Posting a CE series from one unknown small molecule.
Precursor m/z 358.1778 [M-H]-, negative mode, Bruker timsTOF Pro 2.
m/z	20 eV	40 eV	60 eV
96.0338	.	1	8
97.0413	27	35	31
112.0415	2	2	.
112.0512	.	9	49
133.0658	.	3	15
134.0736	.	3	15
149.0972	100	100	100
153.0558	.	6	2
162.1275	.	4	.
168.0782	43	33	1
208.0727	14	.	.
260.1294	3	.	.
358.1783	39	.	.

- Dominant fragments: 208.0727 C9H10N3O3-; 168.0782 C7H10N3O2-; 149.0972 C10H13O-; 134.0736 C7H8N3-; 133.0658 C9H9O-; 97.0413 C4H5N2O-
- Which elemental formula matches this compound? C19H25N3O4
- Putative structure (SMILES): Cc1cc(NC(=O)CN(C)C(=O)COc2ccc(C(C)(C)C)cc2)no1
